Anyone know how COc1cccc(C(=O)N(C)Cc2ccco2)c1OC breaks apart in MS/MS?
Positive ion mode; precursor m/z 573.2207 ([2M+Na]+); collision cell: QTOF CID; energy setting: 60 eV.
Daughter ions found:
mz[72.0825] = 7, mz[147.0673] = 4, mz[149.0204] = 6, mz[176.0720] = 5 <C10H10NO2+>, mz[282.0700] = 3,
mz[298.1055] = 100 <C15H17NNaO4+>
